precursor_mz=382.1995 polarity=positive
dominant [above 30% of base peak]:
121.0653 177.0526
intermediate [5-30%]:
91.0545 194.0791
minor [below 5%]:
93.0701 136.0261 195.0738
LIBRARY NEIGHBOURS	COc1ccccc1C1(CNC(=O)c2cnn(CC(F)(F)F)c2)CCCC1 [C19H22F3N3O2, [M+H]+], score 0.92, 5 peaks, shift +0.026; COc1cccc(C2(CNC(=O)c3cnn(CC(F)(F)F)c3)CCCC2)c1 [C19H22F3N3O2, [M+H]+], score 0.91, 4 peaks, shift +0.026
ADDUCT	[M+H]+
CANDIDATE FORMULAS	C21H26F3NO2 (+1.7 ppm), C19H23N7O2 (+2.4 ppm), C17H33FNO3PS (+5.1 ppm), C18H27N3O6 (+5.9 ppm); 57 CHNOPSFCl formulas within 10 ppm
FORMULA	C19H23N7O2
PRECURSOR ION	C19H24N7O2+
GROUPS	amide; methoxy; benzene ring
SMILES	COc1ccccc1C1(CNC(=O)c2nc(C)n(-c3nnc[nH]3)n2)CCCC1
NAME	N-{[1-(2-methoxyphenyl)cyclopentyl]methyl}-5-methyl-1-(4H-1,2,4-triazol-3-yl)-1H-1,2,4-triazole-3-carboxamide
INSTRUMENT	Bruker timsTOF Pro 2
COLLISION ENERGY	40 eV
CCS	193.7
